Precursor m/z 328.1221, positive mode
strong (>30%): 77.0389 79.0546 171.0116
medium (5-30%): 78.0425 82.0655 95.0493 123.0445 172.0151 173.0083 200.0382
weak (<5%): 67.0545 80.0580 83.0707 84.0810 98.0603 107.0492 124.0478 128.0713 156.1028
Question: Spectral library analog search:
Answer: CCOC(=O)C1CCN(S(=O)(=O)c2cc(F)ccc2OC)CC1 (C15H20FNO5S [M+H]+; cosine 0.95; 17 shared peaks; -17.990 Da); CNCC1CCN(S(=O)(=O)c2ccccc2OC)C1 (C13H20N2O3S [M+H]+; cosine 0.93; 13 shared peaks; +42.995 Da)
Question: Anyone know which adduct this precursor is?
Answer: [M+H]+
Question: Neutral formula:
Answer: C15H21NO5S
Question: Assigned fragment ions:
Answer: 171.0116 C7H7O3S+; 123.0445 C7H7O2+; 82.0655 C5H8N+; 79.0546 C6H7+; 77.0389 C6H5+
Question: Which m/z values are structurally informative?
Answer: 84.0810 = tetrahydropyridinium (piperidine type), 77.0389 = phenyl
Question: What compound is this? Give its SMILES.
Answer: CCOC(=O)C1CCN(S(=O)(=O)c2ccccc2OC)CC1
Question: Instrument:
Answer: Bruker timsTOF Pro 2
Question: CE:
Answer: 40 eV
Question: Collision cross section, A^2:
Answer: 167.7
